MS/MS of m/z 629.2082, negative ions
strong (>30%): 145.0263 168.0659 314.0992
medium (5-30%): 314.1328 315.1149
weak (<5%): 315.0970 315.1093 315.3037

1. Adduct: [2M-H]-
2. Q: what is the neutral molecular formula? C15H16F3NO3
3. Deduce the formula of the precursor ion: C30H31F6N2O6-
4. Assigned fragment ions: 168.0659 C8H10NO3-
5. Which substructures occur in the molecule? carboxylic acid; amide; benzene ring; trifluoromethyl
6. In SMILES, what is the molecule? O=C(NC1CCC(C(=O)O)CC1)c1ccccc1C(F)(F)F
7. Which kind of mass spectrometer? Bruker timsTOF Pro 2
8. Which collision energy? 60 eV
9. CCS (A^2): 248.3
